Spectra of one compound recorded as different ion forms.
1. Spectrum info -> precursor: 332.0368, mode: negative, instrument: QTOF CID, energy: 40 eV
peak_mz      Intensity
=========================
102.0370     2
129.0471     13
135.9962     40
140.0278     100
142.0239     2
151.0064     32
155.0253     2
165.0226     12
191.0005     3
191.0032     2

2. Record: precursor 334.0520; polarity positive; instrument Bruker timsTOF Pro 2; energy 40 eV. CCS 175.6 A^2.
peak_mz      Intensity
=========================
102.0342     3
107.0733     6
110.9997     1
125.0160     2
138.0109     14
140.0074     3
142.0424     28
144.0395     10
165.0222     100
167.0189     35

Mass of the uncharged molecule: 333.0441 from 332.0368 as [M-H]-; 333.0447 from 334.0520 as [M+H]+.
{"formula": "C16H13Cl2N3O", "fragments": "from the [M-H]- precursor, 191.0005 C9H4ClN2O-; 165.0226 C8H6ClN2-; 151.0064 C7H4ClN2-; 140.0278 C7H7ClN-; 135.9962 C7H3ClN-", "smiles": "c1ccc(NC(=O)CNc2cccc(Cl)c2C#N)c(C)c1Cl", "name": "2-[(3-chloro-2-cyanophenyl)amino]-N-(3-chloro-2-methylphenyl)acetamide"}
